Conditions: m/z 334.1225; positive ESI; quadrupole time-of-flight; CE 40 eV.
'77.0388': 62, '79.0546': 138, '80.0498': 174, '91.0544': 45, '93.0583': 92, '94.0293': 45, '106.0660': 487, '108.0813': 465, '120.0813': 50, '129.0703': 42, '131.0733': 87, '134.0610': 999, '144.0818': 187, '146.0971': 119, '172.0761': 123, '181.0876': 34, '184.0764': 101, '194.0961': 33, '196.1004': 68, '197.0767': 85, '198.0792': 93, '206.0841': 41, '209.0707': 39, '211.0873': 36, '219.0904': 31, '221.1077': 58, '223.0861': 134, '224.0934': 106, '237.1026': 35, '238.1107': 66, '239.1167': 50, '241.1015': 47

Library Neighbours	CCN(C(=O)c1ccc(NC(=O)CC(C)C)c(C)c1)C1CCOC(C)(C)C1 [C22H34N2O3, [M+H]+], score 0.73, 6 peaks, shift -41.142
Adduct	[M+H]+
Neutral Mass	333.1147
Formula	C16H19N3O3S
Fragments	134.0610 C8H8NO+; 108.0813 C7H10N+; 106.0660 C7H8N+
Groups	amide; sulfonamide; benzene ring
Smiles	CNS(=O)(=O)c1ccc(C)c(NC(=O)c2cccn2C2CC2)c1
